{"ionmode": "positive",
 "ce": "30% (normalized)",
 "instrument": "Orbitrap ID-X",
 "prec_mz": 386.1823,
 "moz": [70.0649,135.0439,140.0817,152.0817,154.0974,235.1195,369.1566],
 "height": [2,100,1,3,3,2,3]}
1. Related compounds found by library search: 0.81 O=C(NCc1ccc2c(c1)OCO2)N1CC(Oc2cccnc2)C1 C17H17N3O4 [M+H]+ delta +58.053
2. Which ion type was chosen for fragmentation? [M+H]+
3. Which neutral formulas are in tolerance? C19H23N5O4 (+0.1 ppm), C17H31ClF2NO2P (+0.3 ppm), C17H28N3O5P (-4.2 ppm), C19H26ClF2N3O (+4.6 ppm); 36 CHNOPSFCl formulas within 5 ppm
4. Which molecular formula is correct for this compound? C19H23N5O4
5. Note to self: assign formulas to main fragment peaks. 154.0974 C7H12N3O+; 152.0817 C7H10N3O+; 135.0439 C8H7O2+
6. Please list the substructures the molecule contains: urea, benzene ring, pyrrolidine
7. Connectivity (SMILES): CN(C)c1cncc(OC2CCN(C(=O)NCc3ccc4c(c3)OCO4)C2)n1
